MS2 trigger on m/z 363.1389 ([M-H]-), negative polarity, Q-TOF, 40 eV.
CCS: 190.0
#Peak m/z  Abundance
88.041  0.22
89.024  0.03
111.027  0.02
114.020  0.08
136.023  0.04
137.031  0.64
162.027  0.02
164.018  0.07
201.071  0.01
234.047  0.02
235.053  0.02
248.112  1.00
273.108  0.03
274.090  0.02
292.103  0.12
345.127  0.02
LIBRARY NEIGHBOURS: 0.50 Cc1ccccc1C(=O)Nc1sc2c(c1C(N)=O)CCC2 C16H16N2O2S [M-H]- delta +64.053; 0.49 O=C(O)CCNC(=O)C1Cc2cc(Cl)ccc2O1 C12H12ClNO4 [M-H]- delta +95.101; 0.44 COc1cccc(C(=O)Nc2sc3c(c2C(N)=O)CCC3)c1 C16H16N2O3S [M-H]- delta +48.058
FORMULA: C18H24N2O4S
FRAGMENTS: 292.103 C15H18NO3S-, 248.112 C14H18NOS-, 164.018 C8H6NOS-, 137.031 C7H7NS-, 136.023 C7H6NS-, 114.020 C4H4NO3-, 88.041 C3H6NO2-
RDBE: 8
GROUPS: ester, amide, thiophene
SMILES: CC(OC(=O)c1c(NC(=O)C2CCCCC2)sc2c1CCC2)C(N)=O
NAME: 1-carbamoylethyl 2-cyclohexaneamido-4H,5H,6H-cyclopenta[b]thiophene-3-carboxylate
